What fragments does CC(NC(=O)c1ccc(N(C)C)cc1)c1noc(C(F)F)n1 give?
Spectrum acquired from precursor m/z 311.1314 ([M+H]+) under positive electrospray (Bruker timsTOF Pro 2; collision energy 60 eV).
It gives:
major: m/z 77.039 [C6H5+], 79.055 [C6H7+], 91.055 [C7H7+], 105.058, 106.065 [C7H8N+], 120.081 [C8H10N+], 134.060 [C8H8NO+], 148.076 [C9H10NO+]
